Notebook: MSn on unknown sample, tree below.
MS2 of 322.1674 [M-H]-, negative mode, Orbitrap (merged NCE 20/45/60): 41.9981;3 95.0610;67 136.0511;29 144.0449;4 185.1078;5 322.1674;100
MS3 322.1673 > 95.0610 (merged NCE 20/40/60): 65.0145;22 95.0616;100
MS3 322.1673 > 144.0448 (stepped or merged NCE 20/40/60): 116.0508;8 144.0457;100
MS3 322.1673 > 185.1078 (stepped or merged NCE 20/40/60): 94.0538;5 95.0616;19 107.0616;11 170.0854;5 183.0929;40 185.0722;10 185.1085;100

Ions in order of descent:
C18H20N5O- -(C13H13N3O)-> C5H7N2-
C18H20N5O- -(C6H7N3O)-> C12H13N2-
1. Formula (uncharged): C18H21N5O
2. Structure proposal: Cc1cc(C)n(Cc2cccc(C(=O)Nc3c(C)n[nH]c3C)c2)n1
